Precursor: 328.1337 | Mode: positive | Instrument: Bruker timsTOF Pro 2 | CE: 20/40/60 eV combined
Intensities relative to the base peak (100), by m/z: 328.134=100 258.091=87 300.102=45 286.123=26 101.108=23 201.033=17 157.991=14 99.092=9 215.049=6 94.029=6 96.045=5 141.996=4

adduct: [M+H]+
formula: C14H21N3O4S
fragments: 300.102 C12H18N3O4S+, 286.123 C12H20N3O3S+, 258.091 C10H16N3O3S+, 215.049 C8H11N2O3S+, 201.033 C7H9N2O3S+, 157.991 C5H4NO3S+, 101.108 C5H13N2+, 99.092 C5H11N2+
name: 1-{4-[(4-ethoxypyridin-3-yl)sulfonyl]-1,4-diazepan-1-yl}ethan-1-one
smiles: CCOc1ccncc1S(=O)(=O)N1CCCN(C(C)=O)CC1
